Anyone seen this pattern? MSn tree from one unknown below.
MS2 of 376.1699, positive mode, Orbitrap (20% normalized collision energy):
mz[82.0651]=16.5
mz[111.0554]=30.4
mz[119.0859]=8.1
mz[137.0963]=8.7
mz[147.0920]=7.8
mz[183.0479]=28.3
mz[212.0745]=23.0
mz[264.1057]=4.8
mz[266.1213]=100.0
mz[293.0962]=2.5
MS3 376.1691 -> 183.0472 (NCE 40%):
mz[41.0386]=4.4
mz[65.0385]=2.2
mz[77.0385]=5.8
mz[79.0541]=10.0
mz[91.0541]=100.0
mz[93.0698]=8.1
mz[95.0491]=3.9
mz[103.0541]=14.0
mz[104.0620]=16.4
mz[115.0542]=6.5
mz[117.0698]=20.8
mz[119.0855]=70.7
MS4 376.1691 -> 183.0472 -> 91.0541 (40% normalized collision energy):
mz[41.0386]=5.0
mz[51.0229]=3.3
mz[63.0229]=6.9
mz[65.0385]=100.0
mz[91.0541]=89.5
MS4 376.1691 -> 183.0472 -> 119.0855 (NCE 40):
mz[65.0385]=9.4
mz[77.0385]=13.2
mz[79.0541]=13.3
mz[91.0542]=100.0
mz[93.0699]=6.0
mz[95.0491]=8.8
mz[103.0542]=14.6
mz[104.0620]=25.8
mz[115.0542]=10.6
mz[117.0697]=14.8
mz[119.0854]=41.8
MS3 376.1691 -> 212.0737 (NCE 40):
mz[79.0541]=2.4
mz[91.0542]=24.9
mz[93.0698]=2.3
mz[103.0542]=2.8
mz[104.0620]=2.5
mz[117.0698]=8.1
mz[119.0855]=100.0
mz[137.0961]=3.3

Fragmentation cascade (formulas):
C19H26N3O3S+ -(C10H15N3O)-> C9H11O2S+ -(O2S)-> C9H11+
C19H26N3O3S+ -(C9H12N2O)-> C10H14NO2S+
Question: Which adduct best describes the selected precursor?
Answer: [M+H]+
Question: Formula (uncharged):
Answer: C19H25N3O3S
Question: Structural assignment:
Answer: Cc1cnc(OC2CCN(S(=O)(=O)c3c(C)cc(C)cc3C)CC2)nc1
